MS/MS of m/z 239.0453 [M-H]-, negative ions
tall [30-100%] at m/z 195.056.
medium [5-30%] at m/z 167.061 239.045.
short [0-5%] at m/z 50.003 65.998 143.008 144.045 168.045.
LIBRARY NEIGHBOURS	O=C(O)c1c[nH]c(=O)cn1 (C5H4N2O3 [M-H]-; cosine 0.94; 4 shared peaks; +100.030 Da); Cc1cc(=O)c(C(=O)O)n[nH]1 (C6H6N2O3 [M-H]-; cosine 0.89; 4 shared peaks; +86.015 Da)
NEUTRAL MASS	240.0535
CANDIDATE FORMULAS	C7H9N6O2P (+0.5 ppm), C13H11ClF2 (+3.5 ppm), C13H8N2O3 (-3.8 ppm); 10 CHNOPSFCl formulas within 5 ppm
FORMULA	C13H8N2O3
FRAGMENTS	195.056 C12H7N2O-; 167.061 C11H7N2-
CLASS	Organoheterocyclic compounds > Phenanthrolines
SMILES	O=C(O)c1c[nH]c2c(ccc3cccnc32)c1=O
NAME	1,4-DPCA
INSTRUMENT	Orbitrap ID-X, MSn scans merged into one pseudo-MS2
COLLISION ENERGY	stepped or merged NCE 20/30/40/60
